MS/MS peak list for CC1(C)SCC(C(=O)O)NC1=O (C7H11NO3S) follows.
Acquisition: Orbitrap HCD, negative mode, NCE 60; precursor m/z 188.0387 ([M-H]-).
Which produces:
(144.049,3) C6H10NOS-, (129.026,23) C5H7NOS-,
(110.061,13) C6H8NO-, (102.015,5) C4H6OS-,
(101.007,7) C4H5OS-, (86.991,29) C3H3OS-,
(83.050,13) C5H7O-, (75.027,29) C3H7S-,
(73.012,90) C3H5S-, (58.996,100) C2H3S-,
(56.980,20) C2HS-, (55.019,2) C3H3O-,
(42.035,5) C2H4N-, (41.998,96) CNO-,
(40.019,12) C2H2N-
